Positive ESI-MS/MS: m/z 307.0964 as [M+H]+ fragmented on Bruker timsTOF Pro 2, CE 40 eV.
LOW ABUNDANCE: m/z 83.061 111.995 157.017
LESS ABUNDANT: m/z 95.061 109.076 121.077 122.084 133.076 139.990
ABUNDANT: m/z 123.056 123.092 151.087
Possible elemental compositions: C11H15F5O4 (+0.2 ppm), C9H18ClF3N4S (-0.5 ppm), C14H15ClN4O2 (+2.5 ppm), C12H19FN2O2S2 (+6.3 ppm), C9H13ClF2N8 (-9.3 ppm); 63 CHNOPSFCl formulas within 10 ppm. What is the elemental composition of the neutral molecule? C14H15ClN4O2. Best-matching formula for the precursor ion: C14H16ClN4O2+. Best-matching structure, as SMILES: c1cc(C(=O)NC2(c3nc(C)c[nH]3)CCOC2)c(Cl)cn1.
